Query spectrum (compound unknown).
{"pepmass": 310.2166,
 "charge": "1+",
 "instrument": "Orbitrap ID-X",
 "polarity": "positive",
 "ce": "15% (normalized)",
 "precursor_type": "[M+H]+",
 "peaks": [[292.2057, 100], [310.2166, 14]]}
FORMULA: C21H27NO
GROUPS: alcohol, secondary amine, benzene ring, pyrrolidine
SMILES: Cc1cc(C)cc(C(O)(c2cc(C)cc(C)c2)C2CCCN2)c1
